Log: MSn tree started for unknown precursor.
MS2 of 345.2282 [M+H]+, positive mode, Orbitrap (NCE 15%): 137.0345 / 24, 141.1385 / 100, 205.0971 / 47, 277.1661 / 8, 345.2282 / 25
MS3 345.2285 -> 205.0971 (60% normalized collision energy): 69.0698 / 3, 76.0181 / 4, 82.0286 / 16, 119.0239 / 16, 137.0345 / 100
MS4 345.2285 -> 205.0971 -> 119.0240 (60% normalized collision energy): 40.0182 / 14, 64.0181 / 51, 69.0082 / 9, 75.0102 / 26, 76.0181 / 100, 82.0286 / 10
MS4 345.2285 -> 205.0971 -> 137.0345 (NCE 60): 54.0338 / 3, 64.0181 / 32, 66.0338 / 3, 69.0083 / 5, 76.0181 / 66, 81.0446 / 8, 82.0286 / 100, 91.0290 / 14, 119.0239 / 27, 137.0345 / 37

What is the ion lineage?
C19H29N4O2+ -(C8H16N2)-> C11H13N2O2+ -(C5H10O)-> C6H3N2O+
C19H29N4O2+ -(C8H16N2)-> C11H13N2O2+ -(C5H8)-> C6H5N2O2+
{"formula": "C19H28N4O2", "smiles": "O=C(Nc1ccc(OC2CCCC2)nc1)N1CCC(N2CCCC2)C1"}
